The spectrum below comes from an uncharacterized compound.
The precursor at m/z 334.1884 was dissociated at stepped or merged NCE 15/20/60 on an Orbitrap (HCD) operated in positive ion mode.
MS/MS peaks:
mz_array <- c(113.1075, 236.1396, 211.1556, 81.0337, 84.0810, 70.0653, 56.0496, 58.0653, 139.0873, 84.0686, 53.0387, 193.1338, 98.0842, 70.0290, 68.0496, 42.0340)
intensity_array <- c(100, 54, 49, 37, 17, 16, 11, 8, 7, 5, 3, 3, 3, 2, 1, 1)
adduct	[M+H]+
neutral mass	333.1801
precursor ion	C16H24N5O3+
fragments	236.1396 C12H18N3O2+; 211.1556 C10H19N4O+; 113.1075 C6H13N2+; 84.0810 C5H10N+; 81.0337 C5H5O+
formula	C16H23N5O3
rdbe	8
groups	tertiary amine, urea, piperazine, furan
smiles	CCc1noc(C(C)N2CCN(C(=O)NCc3ccco3)CC2)n1
